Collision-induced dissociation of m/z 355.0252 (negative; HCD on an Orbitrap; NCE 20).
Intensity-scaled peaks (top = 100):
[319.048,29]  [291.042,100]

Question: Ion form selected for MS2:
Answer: [M+Cl]-
Question: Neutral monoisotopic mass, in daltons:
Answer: 320.0555
Question: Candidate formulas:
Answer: C11H11F3N4O2S (+1.0 ppm), C14H5FN8O (-3.9 ppm), C11H14FN2O6P (-4.9 ppm); 42 CHNOPSFCl formulas within 5 ppm
Question: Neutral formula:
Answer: C11H11F3N4O2S
Question: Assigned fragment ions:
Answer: 319.048 C11H10F3N4O2S-
Question: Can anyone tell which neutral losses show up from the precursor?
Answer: ClH (hydrogen chloride) to 319.048
Question: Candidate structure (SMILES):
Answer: NS(=O)(=O)CCc1cn(-c2ccccc2C(F)(F)F)nn1
